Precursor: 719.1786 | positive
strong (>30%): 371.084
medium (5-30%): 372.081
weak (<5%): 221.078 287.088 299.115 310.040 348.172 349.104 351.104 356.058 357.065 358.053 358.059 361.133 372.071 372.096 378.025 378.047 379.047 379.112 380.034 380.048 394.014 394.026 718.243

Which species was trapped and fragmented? [2M+Na]+. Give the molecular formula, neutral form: C17H17FN2O3S. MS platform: Bruker timsTOF Pro 2. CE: 20/40/60 eV combined. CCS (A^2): 258.1.
